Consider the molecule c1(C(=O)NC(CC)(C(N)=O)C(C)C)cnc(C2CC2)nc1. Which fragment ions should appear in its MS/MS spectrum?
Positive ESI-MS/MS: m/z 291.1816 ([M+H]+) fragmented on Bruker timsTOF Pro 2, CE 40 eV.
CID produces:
80.050,"12" = C5H6N+
82.066,"27" = C5H8N+
96.081,"29" = C6H10N+
108.045,"17" = C6H6NO+
110.061,"100" = C6H8NO+
119.061,"30" = C7H7N2+
121.077,"14" = C7H9N2+
124.076,"44" = C7H10NO+
137.071,"45" = C7H9N2O+
147.056,"46" = C8H7N2O+
149.071,"24" = C8H9N2O+
164.086,"66"
175.087,"62"
176.085,"20"
179.118,"38"
188.082,"31"
189.100,"26"
202.098,"11" = C11H12N3O+
203.106,"27"
246.160,"31" = C14H20N3O+
Ion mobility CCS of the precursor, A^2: 176.4
